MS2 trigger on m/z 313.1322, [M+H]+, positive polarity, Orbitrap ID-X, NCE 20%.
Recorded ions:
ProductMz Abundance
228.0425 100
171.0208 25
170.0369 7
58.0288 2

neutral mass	312.1241
precursor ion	C15H22ClN2O3+
fragments	228.0425 C10H11ClNO3+; 171.0208 C8H8ClO2+; 170.0369 C8H9ClNO+
formula	C15H21ClN2O3
rdbe	6
groups	amide; methoxy; secondary amine; benzene ring; aryl chloride
smiles	COc1cc(CNC2CCCC2)cc(Cl)c1OCC(N)=O
